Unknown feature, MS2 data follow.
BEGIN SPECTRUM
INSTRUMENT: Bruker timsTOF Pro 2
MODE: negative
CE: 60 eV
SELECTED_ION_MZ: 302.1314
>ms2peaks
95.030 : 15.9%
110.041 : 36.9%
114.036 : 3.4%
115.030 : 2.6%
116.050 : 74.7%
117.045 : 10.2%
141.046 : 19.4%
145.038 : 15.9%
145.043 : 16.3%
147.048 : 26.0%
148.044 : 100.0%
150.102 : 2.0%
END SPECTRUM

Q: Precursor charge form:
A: [M-H]-
Q: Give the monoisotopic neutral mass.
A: 303.1383
Q: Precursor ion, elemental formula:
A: C16H17FN3O2-
Q: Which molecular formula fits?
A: C16H18FN3O2
Q: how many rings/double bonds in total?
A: 9
Q: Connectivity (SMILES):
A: c1ccc(-n2ncc(NC(=O)C(O)C3CCC3)c2C)c(F)c1
